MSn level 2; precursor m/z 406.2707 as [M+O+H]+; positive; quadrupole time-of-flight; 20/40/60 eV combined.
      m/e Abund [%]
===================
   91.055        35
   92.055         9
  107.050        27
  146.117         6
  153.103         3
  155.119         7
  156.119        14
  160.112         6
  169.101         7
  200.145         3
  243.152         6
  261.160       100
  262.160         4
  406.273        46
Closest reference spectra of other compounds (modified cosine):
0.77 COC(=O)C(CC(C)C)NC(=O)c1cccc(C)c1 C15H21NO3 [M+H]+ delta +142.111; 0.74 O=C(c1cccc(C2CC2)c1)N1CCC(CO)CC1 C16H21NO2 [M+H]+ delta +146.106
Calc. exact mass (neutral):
389.2678
Formula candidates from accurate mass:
C22H35N3O3 (+1.7 ppm), C20H37F2N3S (+2.3 ppm), C20H40NO4P (-2.5 ppm), C12H33F2N9O3 (+2.7 ppm), C22H38ClF2N (+6.2 ppm); 22 CHNOPSFCl formulas within 10 ppm
Formula:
C22H35N3O3
Ion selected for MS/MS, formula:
C22H36N3O4+
Molecular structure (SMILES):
CC1CN(Cc2ccccc2)CC(C)C1NC(=O)N1CCC(OCCO)CC1
